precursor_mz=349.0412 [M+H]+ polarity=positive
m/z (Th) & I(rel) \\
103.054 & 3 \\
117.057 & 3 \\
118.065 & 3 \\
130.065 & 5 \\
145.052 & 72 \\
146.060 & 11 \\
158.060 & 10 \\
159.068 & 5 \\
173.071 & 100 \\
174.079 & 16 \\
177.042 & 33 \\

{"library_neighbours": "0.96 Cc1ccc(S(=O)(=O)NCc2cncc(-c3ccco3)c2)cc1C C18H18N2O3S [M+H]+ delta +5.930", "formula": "C16H13ClN2O3S", "precursor_ion": "C16H14ClN2O3S+", "fragments": "174.079 C10H10N2O+; 173.071 C10H9N2O+; 158.060 C10H8NO+; 146.060 C9H8NO+; 130.065 C9H8N+", "rdbe": "11", "groups": "sulfonamide, benzene ring, pyridine, furan, aryl chloride", "smiles": "O=S(=O)(NCc1cncc(-c2ccco2)c1)c1ccccc1Cl", "instrument": "Orbitrap ID-X", "collision_energy": "60% (normalized)"}
